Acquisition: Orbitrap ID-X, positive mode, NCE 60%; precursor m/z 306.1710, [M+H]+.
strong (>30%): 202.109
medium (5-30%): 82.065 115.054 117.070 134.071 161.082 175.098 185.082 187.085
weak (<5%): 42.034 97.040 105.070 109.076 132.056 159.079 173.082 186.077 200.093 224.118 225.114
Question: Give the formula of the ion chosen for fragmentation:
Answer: C18H20N5+
Question: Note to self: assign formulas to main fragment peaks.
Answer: 202.109 C10H12N5+; 187.085 C9H9N5+; 185.082 C10H9N4+; 175.098 C9H11N4+; 161.082 C8H9N4+; 134.071 C7H8N3+; 117.070 C9H9+; 115.054 C9H7+
Question: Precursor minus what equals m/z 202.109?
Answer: C8H8
Question: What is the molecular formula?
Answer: C18H19N5
Question: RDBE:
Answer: 12
Question: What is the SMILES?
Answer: c1cnc(N2CCc3ccccc3C2)c(-n2nc(C)cc2C)n1
